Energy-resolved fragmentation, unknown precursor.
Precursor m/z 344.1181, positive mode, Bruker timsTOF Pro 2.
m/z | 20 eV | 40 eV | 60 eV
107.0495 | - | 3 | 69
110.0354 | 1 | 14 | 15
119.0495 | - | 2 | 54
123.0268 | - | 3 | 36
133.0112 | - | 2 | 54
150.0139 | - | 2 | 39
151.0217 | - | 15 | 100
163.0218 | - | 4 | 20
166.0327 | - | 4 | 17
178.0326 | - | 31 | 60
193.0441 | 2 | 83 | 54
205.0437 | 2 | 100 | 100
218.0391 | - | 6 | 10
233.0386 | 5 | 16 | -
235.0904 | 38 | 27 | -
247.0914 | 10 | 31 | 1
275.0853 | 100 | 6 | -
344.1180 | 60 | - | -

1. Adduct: [M+H]+
2. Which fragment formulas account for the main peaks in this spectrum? 275.0853 C14H15N2O2S+; 247.0914 C13H15N2OS+; 235.0904 C12H15N2OS+; 233.0386 C11H9N2O2S+; 205.0437 C10H9N2OS+; 193.0441 C9H9N2OS+; 178.0326 C9H8NOS+; 119.0495 C8H7O+
3. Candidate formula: C16H17N5O2S
4. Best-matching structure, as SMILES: CC(C)Oc1ccc(-c2csc(NC(=O)Cn3cncn3)n2)cc1
